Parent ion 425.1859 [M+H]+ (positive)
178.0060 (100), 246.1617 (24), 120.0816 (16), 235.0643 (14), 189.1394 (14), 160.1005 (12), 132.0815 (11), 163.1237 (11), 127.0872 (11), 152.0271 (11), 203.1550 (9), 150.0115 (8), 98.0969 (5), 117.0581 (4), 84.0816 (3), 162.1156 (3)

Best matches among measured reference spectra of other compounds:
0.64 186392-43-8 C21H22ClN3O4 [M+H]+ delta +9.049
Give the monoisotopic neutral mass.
424.1778
MolecularFormula:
C22H25ClN6O
What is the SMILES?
CC(CNC(=O)c1cnnn1-c1ccccc1Cl)N1CCN(c2ccccc2)CC1
Which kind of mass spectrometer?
Bruker timsTOF Pro 2
CE:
40 eV
CCS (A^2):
197.3
